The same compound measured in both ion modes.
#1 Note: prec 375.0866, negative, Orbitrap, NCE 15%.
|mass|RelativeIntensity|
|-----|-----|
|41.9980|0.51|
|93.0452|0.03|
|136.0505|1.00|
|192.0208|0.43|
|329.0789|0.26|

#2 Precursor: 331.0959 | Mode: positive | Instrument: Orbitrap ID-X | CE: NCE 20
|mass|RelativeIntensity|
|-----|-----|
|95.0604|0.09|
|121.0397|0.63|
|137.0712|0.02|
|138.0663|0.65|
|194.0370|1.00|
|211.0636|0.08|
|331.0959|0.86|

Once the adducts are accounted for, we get 330.0884 from 375.0866 as [M+HCOO]-; 330.0886 from 331.0959 as [M+H]+.
FORMULA	C16H15ClN4O2
FRAGMENTS	from the [M+HCOO]- precursor, 41.9980 CNO-
SMILES	O=C(Nc1cccnc1)NC1CC(=O)N(c2ccc(Cl)cc2)C1
